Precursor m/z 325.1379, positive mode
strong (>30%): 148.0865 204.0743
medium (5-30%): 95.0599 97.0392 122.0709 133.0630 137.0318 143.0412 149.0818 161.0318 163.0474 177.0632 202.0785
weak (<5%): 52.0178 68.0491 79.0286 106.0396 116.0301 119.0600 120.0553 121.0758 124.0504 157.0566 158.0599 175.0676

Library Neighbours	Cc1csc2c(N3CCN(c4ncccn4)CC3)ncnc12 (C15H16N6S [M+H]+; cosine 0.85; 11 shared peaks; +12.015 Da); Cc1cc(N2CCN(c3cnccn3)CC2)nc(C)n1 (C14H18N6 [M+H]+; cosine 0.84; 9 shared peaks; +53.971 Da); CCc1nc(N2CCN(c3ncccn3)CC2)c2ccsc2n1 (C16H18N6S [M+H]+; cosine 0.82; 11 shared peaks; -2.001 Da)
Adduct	[M+H]+
Formula	C14H15F3N6
Groups	piperazine; pyrimidine; trifluoromethyl
Smiles	Cc1nc(N2CCN(c3cnccn3)CC2)cc(C(F)(F)F)n1
Instrument	Orbitrap ID-X
Collision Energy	NCE 60
